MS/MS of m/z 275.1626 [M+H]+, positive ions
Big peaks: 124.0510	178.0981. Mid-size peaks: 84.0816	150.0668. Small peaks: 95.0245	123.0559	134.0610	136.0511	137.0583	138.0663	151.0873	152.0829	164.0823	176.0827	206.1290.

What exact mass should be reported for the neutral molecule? 274.1542
Formulas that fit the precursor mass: C15H21F3O (+3.2 ppm), C13H18N6O (+4.1 ppm), C7H20F2N6O3 (-4.3 ppm), C18H20F2 (+7.4 ppm); 15 CHNOPSFCl formulas within 10 ppm
Which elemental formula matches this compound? C13H18N6O
Assign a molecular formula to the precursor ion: C13H19N6O+
Fragmentation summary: 206.1290 C11H16N3O+; 178.0981 C9H12N3O+; 151.0873 C8H11N2O+; 150.0668 C7H8N3O+; 136.0511 C6H6N3O+; 124.0510 C5H6N3O+; 84.0816 C5H10N+
Please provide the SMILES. CCOc1cc(N2CCC(n3ccnn3)CC2)ncn1
Instrument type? Bruker timsTOF Pro 2
Which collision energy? 40 eV
Collision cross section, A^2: 159.9
